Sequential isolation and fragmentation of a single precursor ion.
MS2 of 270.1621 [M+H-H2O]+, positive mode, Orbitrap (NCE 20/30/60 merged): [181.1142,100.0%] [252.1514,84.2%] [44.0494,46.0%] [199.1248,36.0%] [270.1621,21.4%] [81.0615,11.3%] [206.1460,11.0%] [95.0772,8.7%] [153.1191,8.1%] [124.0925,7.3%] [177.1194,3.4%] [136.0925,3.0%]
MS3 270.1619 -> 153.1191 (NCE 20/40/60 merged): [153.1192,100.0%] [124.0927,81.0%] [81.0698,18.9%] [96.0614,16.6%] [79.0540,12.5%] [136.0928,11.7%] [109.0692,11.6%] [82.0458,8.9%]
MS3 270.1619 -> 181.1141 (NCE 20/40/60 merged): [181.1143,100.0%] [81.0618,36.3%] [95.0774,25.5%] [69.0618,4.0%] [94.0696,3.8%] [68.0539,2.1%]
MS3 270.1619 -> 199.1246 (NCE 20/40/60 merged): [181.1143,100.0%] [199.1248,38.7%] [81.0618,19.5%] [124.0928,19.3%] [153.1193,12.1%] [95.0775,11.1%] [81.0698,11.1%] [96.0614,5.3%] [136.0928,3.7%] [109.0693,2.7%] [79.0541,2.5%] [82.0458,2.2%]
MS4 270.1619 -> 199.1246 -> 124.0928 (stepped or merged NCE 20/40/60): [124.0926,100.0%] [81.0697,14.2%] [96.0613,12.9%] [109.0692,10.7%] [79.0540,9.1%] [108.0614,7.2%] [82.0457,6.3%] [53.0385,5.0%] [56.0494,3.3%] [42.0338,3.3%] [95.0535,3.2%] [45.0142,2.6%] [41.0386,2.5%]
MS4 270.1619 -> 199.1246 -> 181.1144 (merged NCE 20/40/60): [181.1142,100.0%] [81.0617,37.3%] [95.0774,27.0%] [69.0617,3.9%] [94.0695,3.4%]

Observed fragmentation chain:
C11H21BN3O4+ -(C4H7NO3)-> C7H14BN2O+
C11H21BN3O4+ -(C3H7NO2)-> C8H14BN2O2+
C11H21BN3O4+ -(C3H5NO)-> C8H16BN2O3+ -(C2H5NO2)-> C6H11BNO+
C11H21BN3O4+ -(C3H5NO)-> C8H16BN2O3+ -(H2O)-> C8H14BN2O2+
1. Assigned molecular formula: C11H22BN3O5
2. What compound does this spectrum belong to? Numidargistat
3. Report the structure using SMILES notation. CC(N)C(=O)N1CC(CCCB(O)O)C(N)(C(=O)O)C1
